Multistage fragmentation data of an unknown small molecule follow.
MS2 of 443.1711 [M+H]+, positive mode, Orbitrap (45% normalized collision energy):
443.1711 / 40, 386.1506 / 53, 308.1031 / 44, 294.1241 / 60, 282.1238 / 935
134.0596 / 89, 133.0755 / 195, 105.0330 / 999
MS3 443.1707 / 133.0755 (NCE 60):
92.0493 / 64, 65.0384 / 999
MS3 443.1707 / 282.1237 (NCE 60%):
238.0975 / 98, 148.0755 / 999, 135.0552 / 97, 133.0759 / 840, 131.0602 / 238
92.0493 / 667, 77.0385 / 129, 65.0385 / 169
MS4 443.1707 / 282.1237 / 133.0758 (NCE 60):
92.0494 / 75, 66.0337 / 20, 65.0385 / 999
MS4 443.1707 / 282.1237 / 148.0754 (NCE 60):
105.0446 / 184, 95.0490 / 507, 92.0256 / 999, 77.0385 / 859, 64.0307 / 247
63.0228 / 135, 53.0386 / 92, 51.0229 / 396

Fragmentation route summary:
C25H23N4O4+, minus C17H14N2O4 gives C8H9N2+
C25H23N4O4+, minus C9H7NO2 gives C16H16N3O2+, minus C8H7NO2 gives C8H9N2+
1. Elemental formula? C25H22N4O4
2. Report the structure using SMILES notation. COc1ccc(-n2c(C)nc3ccc(NC(=O)CNC(=O)c4ccccc4)cc3c2=O)cc1
